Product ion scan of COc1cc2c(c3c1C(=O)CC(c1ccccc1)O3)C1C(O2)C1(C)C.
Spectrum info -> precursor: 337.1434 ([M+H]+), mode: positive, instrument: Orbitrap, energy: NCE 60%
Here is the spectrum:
>30% | 81.0693, 103.0537, 109.0643, 163.0388, 179.0342, 191.0341, 203.0342, 233.0816
